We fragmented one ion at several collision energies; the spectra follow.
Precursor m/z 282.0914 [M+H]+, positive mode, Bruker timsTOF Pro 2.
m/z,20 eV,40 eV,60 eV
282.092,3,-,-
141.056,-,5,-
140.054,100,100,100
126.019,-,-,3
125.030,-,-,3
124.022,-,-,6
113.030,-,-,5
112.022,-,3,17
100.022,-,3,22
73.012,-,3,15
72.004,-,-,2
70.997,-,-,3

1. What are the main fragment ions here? 140.054 C7H10NS+; 100.022 C4H6NS+
2. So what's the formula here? C12H15N3O3S
3. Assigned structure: COc1cc(C(=O)NC(C)(C)c2nc(C)cs2)on1
